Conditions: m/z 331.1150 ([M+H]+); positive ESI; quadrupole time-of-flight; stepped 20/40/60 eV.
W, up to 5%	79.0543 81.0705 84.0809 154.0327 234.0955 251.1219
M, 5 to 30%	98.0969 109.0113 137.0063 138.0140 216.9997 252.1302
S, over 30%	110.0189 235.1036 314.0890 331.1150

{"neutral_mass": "330.1072", "precursor_ion": "C14H23N2O3S2+", "fragments": "314.0890 C14H20NO3S2+, 235.1036 C13H17NOS+, 110.0189 C6H6S+", "neutral_losses": "H3N (ammonia) to 314.0890", "formula": "C14H22N2O3S2", "rdbe": "5", "groups": "amide, primary amine, piperidine, thiophene", "smiles": "Cc1sc(C(=O)N2CCCCC2CN)cc1CS(C)(=O)=O"}
